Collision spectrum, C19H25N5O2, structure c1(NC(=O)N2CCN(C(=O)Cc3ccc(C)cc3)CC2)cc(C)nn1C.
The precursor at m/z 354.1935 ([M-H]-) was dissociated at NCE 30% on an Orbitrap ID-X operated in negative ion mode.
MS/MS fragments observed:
222.1362   1000 [C10H16N5O-]; 217.1347   671 [C13H17N2O-]; 105.0706   335 [C8H9-]; 111.0561   267 [C5H7N2O-]; 41.9981   114 [CNO-]; 354.1949   83; 110.0721   45 [C5H8N3-]; 149.0606   23
